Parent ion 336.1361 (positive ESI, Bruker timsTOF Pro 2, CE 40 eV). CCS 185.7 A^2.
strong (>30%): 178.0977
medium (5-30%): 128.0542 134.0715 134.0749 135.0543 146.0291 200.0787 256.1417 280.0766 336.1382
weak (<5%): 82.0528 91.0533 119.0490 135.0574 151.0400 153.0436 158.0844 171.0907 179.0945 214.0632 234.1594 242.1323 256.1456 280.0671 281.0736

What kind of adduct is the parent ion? [M+Na]+
Write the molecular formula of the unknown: C14H23N3O3S
Any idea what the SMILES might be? CC(C)(C)n1nc(C(=O)NCCS(C)(=O)=O)cc1C1CC1
Identity: 1-tert-butyl-5-cyclopropyl-N-(2-methanesulfonylethyl)-1H-pyrazole-3-carboxamide
